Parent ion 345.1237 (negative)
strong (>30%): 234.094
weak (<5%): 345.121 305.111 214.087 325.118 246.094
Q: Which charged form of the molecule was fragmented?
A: [M-H]-
Q: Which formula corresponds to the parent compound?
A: C16H18F4N2O2
Q: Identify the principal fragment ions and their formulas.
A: 234.094 C13H13FNO2-
Q: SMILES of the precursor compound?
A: O=C(NCCCc1cccc(F)c1)C1CC(=O)N(CC(F)(F)F)C1
Q: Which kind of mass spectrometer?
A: Bruker timsTOF Pro 2
Q: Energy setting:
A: 20 eV
Q: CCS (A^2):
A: 180.4
